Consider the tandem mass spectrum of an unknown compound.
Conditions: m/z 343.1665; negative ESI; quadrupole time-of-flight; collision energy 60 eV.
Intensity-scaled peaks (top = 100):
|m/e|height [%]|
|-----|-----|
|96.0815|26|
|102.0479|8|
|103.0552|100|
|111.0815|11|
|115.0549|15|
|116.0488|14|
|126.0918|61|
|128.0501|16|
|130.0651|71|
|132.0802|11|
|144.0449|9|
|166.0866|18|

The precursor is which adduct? [M-H]-. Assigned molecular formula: C19H24N2O4. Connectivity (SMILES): O=C(O)c1cccc2c1CN(C(=O)CN1CCCCCCC1=O)CC2.
